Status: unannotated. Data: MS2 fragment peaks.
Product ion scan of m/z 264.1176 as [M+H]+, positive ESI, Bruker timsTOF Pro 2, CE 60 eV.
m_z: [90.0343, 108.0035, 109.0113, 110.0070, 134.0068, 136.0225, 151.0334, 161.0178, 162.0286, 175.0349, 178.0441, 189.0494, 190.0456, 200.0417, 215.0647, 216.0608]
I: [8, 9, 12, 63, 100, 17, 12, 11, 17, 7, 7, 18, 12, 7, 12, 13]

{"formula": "C13H17N3OS", "smiles": "CCC(C)(O)CNc1cc(-c2cccs2)ncn1"}
